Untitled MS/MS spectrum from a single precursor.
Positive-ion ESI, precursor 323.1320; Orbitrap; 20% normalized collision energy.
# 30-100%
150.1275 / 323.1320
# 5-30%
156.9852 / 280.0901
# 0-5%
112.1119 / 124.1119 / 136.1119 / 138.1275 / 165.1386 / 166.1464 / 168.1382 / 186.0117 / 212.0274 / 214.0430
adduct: [M+H]+
formula: C17H20ClFN2O
smiles: O=C(c1ccc(F)cc1Cl)N1CC(N2CC3CCCC3C2)C1
